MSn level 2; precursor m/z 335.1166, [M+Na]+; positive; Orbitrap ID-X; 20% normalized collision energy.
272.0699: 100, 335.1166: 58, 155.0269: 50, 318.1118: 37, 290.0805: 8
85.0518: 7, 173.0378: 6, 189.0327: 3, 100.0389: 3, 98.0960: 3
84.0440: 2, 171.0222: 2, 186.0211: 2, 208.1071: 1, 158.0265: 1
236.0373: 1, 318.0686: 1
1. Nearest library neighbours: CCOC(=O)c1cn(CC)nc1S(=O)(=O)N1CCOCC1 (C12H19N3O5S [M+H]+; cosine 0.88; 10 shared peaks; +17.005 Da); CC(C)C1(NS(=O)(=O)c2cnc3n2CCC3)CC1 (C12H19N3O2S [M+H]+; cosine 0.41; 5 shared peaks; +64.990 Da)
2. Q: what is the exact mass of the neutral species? 312.1274
3. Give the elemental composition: C18H17FN2O2
